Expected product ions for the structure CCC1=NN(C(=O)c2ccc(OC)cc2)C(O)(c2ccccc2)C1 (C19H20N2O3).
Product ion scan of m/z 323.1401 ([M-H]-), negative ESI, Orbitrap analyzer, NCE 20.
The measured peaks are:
323.139 100 C19H19N2O3-
150.055 20 C8H8NO2-
119.050 14 C8H7O-
151.039 10
121.029 4 C7H5O2-
171.092 3 C11H11N2-
